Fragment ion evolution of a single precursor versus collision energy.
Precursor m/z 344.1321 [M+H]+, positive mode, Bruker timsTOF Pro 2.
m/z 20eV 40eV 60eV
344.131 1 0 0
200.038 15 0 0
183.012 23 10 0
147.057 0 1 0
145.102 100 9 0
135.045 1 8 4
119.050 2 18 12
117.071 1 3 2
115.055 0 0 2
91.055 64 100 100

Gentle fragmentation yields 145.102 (C11H13+) as the main ion, while stronger fragmentation makes 91.055 (C7H7+) the main ion.
Q: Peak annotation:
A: 200.038 C8H10NO3S+, 183.012 C8H7O3S+, 145.102 C11H13+, 119.050 C8H7O+, 91.055 C7H7+
Q: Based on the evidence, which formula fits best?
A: C19H21NO3S
Q: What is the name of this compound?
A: N-[(1-phenylcyclobutyl)methyl]-2,3-dihydro-1-benzofuran-5-sulfonamide
Q: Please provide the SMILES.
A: c1ccccc1C1(CNS(=O)(=O)c2ccc3c(c2)CCO3)CCC1
